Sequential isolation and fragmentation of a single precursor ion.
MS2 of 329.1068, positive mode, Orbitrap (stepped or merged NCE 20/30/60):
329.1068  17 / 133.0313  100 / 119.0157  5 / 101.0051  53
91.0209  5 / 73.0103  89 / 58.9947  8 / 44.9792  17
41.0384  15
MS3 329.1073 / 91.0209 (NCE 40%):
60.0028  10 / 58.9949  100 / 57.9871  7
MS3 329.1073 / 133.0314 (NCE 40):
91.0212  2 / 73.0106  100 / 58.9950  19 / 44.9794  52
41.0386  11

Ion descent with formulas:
C16H17N4O2S+, minus C13H10N4O gives C3H7OS+
C16H17N4O2S+, minus C11H8N4 gives C5H9O2S+
Precursor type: [M+H]+
What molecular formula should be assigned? C16H16N4O2S
What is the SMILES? S(c1ccc2nnc(-c3ccccc3)n2n1)C(C)CC(=O)OC
